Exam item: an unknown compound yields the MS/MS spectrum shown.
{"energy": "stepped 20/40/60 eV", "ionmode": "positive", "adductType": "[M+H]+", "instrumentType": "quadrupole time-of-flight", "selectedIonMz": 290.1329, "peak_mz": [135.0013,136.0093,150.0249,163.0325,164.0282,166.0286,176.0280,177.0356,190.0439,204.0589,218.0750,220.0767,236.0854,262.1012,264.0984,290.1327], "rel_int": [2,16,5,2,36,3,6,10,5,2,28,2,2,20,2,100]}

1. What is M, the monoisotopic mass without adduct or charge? 289.1249
2. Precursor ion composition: C15H20N3OS+
3. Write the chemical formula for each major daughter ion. 262.1012 C13H16N3OS+, 218.0750 C11H12N3S+, 190.0439 C9H8N3S+, 176.0280 C8H6N3S+, 164.0282 C7H6N3S+, 136.0093 C6H4N2S+
4. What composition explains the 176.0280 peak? C8H6N3S+
5. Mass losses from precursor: C2H4 (ethylene) to 262.1012
6. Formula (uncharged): C15H19N3OS
7. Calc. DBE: 8
8. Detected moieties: aniline nitrogen; piperidine; thiophene; pyrimidine
9. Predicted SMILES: C1CN(c2ncnc3sccc23)CCC1OC1CCC1
